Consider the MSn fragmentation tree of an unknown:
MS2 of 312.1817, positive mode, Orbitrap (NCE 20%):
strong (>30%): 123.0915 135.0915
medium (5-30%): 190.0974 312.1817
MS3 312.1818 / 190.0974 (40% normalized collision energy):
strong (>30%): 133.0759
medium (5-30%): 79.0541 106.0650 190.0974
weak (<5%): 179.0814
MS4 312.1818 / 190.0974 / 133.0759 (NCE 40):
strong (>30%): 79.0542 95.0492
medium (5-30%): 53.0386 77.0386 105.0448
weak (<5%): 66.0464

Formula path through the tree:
C17H22N5O+, minus C7H10N2 gives C10H12N3O+, minus C2H3NO gives C8H9N2+
Question: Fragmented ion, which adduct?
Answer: [M+H]+
Question: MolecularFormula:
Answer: C17H21N5O
Question: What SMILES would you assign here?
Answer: CN(C)c1ncccc1CNC(=O)c1ncnc2c1CCCC2
